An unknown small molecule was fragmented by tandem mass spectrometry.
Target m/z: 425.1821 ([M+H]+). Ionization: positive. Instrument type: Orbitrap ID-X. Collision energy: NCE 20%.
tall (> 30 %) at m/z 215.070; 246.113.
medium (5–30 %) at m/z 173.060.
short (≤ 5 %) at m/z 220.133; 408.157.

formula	C22H24N4O5
smiles	COc1ccc(C2C(C(=O)Nc3cccc(C(=O)NC(N)=O)c3)CCC(=O)N2C)cc1
